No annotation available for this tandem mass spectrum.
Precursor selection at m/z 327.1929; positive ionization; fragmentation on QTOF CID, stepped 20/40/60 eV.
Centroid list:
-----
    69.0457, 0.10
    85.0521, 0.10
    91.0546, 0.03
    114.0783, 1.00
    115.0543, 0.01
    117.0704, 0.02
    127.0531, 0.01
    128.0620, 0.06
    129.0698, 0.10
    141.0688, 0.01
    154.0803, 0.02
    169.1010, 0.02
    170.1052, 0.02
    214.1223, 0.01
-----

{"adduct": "[M+H]+", "formula": "C17H22N6O", "smiles": "Cn1nnc(CNC(=O)NC2C3CCC2Cc2ccccc2C3)n1", "name": "3-[(2-methyl-2H-1,2,3,4-tetrazol-5-yl)methyl]-1-{tricyclo[8.2.1.0,3,8]trideca-3,5,7-trien-13-yl}urea"}
